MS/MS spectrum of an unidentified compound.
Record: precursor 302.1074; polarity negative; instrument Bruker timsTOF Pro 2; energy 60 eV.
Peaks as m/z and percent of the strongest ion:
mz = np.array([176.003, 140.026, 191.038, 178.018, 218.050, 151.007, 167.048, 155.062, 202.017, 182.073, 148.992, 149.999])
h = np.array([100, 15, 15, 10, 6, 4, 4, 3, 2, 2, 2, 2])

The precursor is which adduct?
[M-H]-
Chemical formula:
C16H18ClN3O
Molecular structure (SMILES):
Clc1ccc2c(NCC3CC4(CCOC4)C3)ncnc2c1
Structure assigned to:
7-chloro-N-({6-oxaspiro[3.4]octan-2-yl}methyl)quinazolin-4-amine
